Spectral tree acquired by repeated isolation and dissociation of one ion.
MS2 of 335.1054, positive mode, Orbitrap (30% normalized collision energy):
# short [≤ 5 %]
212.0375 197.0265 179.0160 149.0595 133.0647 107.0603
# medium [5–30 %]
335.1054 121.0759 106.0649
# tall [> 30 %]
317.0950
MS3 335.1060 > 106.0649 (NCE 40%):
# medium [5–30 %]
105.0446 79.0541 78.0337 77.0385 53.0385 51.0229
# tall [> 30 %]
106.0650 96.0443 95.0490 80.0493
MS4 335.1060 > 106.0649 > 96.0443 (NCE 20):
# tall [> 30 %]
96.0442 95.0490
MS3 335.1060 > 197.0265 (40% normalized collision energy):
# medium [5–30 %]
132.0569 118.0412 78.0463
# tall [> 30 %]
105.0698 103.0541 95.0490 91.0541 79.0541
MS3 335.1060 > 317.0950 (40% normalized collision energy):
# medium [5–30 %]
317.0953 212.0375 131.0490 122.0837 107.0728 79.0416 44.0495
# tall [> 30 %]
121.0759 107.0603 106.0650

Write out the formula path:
C16H19N2O4S+ -(C9H11NO4S)-> C7H8N+
C16H19N2O4S+ -(C7H10N2O)-> C9H9O3S+
C16H19N2O4S+ -(H2O)-> C16H17N2O3S+
1. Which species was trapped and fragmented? [M+H]+
2. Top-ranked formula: C16H18N2O4S
3. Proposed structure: CCc1ccc(S(=O)(=O)NC(C)c2cccnc2)cc1C(=O)O
